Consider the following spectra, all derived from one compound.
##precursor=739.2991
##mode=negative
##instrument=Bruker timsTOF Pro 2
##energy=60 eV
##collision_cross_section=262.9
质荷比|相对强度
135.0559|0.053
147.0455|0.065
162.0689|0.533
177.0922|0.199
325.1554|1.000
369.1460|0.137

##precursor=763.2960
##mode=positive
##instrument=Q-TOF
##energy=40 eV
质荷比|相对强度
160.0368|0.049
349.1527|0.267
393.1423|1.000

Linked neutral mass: 370.1532 from 739.2991 as [2M-H]-; 370.1534 from 763.2960 as [2M+Na]+
1. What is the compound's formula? C20H22N2O5
2. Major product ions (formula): from the [2M-H]- precursor, 369.1460 C20H21N2O5-, 325.1554 C19H21N2O3-, 177.0922 C11H13O2-, 147.0455 C9H7O2-, 135.0559 C7H7N2O-
3. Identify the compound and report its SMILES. C(=O)(O)CC1c2cc(OC)c(OC)cc2CCN1C(=O)c1cccc(C)n1
